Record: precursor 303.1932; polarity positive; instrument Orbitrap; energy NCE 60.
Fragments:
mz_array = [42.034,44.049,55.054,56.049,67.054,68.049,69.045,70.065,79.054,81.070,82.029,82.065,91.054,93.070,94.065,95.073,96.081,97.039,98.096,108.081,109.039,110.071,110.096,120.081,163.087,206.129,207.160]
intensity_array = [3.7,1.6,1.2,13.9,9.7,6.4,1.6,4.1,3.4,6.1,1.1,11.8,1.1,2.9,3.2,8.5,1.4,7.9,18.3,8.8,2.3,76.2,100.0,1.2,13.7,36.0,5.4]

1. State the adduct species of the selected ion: [M+H]+
2. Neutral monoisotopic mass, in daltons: 302.1855
3. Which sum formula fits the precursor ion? C15H23N6O+
4. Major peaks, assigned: 206.129 C11H16N3O+; 110.096 C7H12N+; 110.071 C5H8N3+
5. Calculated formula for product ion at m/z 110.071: C5H8N3+
6. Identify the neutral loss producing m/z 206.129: C4H7N3
7. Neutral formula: C15H22N6O
8. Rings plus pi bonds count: 8
9. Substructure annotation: tertiary amine; piperidine; pyrimidine
10. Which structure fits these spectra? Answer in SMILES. C1CN(Cc2nnc(C)n2C)CCC1COc1ncccn1
